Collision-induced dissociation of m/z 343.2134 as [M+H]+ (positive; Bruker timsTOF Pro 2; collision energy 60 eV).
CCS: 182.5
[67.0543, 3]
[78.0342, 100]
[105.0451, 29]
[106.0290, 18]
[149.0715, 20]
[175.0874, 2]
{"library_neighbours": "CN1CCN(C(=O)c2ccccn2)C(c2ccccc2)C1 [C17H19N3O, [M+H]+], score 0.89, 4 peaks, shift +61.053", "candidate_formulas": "C13H32Cl2N6 (-1.2 ppm), C10H28FN8O2P (+1.3 ppm), C19H26N4O2 (+1.6 ppm), C9H27FN10OS (-3.7 ppm); 33 CHNOPSFCl formulas within 10 ppm", "formula": "C19H26N4O2", "smiles": "C1C=C(CCNC(=O)N2CCN(C(=O)c3ccccn3)CC2)CCC1", "name": "N-[2-(cyclohex-1-en-1-yl)ethyl]-4-(pyridine-2-carbonyl)piperazine-1-carboxamide"}
